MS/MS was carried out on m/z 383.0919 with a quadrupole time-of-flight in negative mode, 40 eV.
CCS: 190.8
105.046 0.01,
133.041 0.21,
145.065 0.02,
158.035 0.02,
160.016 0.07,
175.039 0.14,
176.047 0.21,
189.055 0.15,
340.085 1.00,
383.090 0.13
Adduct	[M-H]-
Candidate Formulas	C14H14F2N6O5 (-0.5 ppm), C19H17ClN4O3 (+0.7 ppm), C17H19ClF2N4S (+1.2 ppm), C12H20N2O12 (-6.4 ppm), C14H19F3N2O5S (+6.5 ppm); 171 CHNOPSFCl formulas within 10 ppm
Formula	C19H17ClN4O3
Fragments	176.047 C8H6N3O2-, 160.016 C7H2N3O2-
Smiles	Cc1cc(C(=O)NCC2(c3ccccc3Cl)CC2)nc2nc(O)[nH]c(=O)c12
